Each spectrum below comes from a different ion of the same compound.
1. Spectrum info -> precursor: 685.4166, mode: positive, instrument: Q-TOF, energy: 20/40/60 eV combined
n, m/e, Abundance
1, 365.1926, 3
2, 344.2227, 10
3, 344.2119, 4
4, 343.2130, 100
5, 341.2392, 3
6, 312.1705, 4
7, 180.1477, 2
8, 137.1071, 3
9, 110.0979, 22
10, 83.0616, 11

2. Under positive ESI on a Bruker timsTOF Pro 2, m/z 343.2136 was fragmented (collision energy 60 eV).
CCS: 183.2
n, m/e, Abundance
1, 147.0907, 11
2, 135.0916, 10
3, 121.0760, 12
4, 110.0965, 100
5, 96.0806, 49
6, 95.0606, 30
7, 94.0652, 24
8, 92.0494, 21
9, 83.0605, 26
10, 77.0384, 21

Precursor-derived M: 342.2047 from 685.4166 as [2M+H]+; 342.2063 from 343.2136 as [M+H]+.
Q: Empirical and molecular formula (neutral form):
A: C19H26N4O2
Q: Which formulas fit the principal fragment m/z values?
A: from the [M+H]+ precursor, 110.0965 C7H12N+, 96.0806 C6H10N+, 95.0606 C5H7N2+, 94.0652 C6H8N+, 83.0605 C4H7N2+
Q: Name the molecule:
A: N-{[(2R,3S)-1-methyl-2-(1-methyl-1H-imidazol-5-yl)piperidin-3-yl]methyl}-2-phenoxyacetamide
Q: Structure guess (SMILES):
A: CN1CCCC(CNC(=O)COc2ccccc2)C1c1cncn1C
